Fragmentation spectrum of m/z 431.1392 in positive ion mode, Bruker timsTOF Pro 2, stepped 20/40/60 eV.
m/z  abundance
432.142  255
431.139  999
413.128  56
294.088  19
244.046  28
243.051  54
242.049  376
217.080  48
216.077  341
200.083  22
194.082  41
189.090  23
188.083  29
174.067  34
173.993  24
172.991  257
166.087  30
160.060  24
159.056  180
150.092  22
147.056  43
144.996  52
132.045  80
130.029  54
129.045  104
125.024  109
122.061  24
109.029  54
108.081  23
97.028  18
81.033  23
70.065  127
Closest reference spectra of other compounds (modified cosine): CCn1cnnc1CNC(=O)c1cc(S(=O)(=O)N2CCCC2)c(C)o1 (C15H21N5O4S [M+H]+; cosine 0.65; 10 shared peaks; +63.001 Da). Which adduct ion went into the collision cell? [M+H]+. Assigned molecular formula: C20H22N4O5S. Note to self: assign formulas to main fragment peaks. 242.049 C10H12NO4S+; 216.077 C11H10N3O2+; 172.991 C6H5O4S+. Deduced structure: Cc1oc(C(=O)N(C)Cc2nc3ccccc3c(=O)[nH]2)cc1S(=O)(=O)N1CCCC1.
